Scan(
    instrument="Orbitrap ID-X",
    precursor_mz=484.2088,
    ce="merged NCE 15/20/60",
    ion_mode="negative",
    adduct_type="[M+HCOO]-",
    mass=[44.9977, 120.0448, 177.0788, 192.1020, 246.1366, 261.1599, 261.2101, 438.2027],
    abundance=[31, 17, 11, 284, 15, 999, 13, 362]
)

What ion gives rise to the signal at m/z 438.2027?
C24H28N3O5-
Neutral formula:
C24H29N3O5
Annotated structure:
COc1cccc(CNC(=O)C2(C)CCCN(C(=O)Nc3ccc4c(c3)OCCO4)C2)c1
Compound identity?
N1-(2,3-DIHYDRO-1,4-BENZODIOXIN-6-YL)-N3-[(3-METHOXYPHENYL)METHYL]-3-METHYLPIPERIDINE-1,3-DICARBOXAMIDE
